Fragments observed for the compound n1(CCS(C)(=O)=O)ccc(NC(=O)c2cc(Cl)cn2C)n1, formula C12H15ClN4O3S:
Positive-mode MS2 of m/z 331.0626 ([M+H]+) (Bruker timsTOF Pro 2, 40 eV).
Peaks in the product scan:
ABUNDANT: 107.0164	116.0266	142.0062 | LESS ABUNDANT: 80.0497	81.0576	109.0275	110.0352	136.0512	206.0360	233.0594	234.0672	313.0530
CCS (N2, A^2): 176.3
